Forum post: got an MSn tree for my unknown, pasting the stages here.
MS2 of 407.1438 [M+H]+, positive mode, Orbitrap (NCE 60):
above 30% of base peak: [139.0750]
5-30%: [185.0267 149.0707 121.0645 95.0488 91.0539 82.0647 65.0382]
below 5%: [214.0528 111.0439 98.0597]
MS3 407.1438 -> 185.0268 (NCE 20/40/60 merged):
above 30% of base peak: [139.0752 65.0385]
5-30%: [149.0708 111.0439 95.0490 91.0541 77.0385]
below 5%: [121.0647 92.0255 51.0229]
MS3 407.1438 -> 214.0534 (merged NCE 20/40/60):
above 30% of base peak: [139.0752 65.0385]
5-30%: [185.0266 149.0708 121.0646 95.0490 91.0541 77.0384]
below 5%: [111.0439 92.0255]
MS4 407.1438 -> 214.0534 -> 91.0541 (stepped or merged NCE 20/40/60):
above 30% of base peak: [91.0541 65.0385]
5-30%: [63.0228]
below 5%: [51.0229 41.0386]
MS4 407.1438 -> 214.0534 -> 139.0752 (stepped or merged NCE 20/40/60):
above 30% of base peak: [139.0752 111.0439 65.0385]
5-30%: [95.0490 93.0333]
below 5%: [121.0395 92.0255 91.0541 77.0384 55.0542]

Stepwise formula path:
C20H24FN2O4S+ -(C12H15FN2O)-> C8H9O3S+
C20H24FN2O4S+ -(C11H12FNO)-> C9H12NO3S+ -(C2H5NO3S)-> C7H7+
Q: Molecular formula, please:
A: C20H23FN2O4S
Q: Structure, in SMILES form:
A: CCOc1cccc(S(=O)(=O)N2CCC(C(=O)Nc3ccc(F)cc3)CC2)c1
